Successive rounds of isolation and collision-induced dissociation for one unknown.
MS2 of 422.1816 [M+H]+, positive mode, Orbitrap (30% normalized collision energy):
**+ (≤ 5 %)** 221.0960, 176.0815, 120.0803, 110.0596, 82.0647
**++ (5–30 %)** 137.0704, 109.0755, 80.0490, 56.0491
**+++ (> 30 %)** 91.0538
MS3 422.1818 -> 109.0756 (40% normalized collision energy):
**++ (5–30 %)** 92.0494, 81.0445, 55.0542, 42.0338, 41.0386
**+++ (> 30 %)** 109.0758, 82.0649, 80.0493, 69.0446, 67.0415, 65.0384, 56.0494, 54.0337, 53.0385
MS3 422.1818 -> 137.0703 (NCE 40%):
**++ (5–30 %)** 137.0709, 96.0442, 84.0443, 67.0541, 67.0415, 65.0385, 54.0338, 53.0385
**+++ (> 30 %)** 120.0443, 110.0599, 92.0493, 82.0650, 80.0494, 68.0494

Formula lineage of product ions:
C22H24N5O4+ -(C15H15N3O3)-> C7H9N2O+
Question: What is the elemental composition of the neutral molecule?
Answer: C22H23N5O4
Question: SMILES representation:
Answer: O=C(NCC(=O)N1CC(n2cc(COc3ccccc3)nn2)C1)OCc1ccccc1
